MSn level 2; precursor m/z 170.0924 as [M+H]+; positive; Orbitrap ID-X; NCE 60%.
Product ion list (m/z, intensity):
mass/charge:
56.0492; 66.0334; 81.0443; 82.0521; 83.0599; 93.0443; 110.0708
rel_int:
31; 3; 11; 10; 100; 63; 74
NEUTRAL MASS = 169.0851
PRECURSOR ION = C7H12N3O2+
FRAGMENTS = 110.0708 C5H8N3+, 93.0443 C5H5N2+, 83.0599 C4H7N2+, 81.0443 C4H5N2+, 56.0492 C3H6N+
FORMULA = C7H11N3O2
NAME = Histidine methyl ester
SMILES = COC(=O)C(N)Cc1cnc[nH]1
